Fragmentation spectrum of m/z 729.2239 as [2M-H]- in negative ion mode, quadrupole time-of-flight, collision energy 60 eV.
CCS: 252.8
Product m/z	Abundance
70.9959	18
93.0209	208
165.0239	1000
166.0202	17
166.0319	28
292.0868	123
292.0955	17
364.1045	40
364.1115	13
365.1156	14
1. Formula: C15H19N5O4S
2. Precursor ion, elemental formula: C30H37N10O8S2-
3. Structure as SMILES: C(CC(=O)O)N(CC1CCCO1)C(=O)c1sc(-c2nnc[nH]2)nc1C
4. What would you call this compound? 3-{1-[4-methyl-2-(4H-1,2,4-triazol-3-yl)-1,3-thiazol-5-yl]-N-[(oxolan-2-yl)methyl]formamido}propanoic acid
